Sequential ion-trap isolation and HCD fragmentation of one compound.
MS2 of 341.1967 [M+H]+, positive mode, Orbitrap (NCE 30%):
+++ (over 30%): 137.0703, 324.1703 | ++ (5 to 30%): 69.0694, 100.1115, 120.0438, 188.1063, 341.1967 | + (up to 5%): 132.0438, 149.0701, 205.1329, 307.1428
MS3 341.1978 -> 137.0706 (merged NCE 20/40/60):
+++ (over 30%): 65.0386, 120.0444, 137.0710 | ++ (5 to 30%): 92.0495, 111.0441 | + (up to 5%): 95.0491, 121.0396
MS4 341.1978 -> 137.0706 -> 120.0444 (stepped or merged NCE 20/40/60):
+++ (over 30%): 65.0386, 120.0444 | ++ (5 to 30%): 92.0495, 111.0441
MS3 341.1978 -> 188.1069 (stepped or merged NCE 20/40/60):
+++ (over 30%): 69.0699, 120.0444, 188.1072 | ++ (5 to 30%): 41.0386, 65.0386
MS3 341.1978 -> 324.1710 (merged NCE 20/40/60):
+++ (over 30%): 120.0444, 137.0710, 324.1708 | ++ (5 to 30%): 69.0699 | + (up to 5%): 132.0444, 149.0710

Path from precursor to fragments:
C19H25N4O2+ -(C12H16N2O)-> C7H9N2O+ -(H3N)-> C7H6NO+
C19H25N4O2+ -(C7H11N3O)-> C12H14NO+
C19H25N4O2+ -(H3N)-> C19H22N3O2+
Formula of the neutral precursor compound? C19H24N4O2
Molecule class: Benzenoids > Phenol ethers
Name: pentamidine
Assigned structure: N=C(N)c1ccc(OCCCCCOc2ccc(C(=N)N)cc2)cc1
